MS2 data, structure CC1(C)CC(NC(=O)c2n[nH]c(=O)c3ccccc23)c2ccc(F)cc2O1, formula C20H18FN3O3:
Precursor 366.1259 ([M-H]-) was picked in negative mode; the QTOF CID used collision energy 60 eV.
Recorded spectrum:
88.019	2
102.034	4	C7H4N-
111.025	7	C6H4FO-
116.013	11	C7H2NO-
136.020	100	C7H3FNO-
138.036	8	C7H5FNO-
145.040	16	C8H5N2O-
